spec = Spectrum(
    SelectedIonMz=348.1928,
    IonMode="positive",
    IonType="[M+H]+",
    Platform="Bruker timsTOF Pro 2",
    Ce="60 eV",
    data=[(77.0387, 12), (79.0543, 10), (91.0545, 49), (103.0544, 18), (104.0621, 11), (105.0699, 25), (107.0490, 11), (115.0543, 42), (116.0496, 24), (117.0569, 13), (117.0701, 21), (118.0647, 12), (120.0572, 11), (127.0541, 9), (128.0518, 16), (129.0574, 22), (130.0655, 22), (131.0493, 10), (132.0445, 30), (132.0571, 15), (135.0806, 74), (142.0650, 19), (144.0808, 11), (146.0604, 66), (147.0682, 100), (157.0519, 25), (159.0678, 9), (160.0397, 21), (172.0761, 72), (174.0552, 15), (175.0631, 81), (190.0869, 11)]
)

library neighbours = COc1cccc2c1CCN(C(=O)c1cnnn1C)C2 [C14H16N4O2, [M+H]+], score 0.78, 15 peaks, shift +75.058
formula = C18H25N3O4
fragments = 175.0631 C10H9NO2+; 172.0761 C11H10NO+; 147.0682 C9H9NO+; 146.0604 C9H8NO+; 135.0806 C9H11O+; 132.0445 C8H6NO+; 115.0543 C9H7+; 91.0545 C7H7+
rdbe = 8
smiles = COC(=O)N1CCC(NC(=O)N2CCc3ccc(OC)cc3C2)CC1
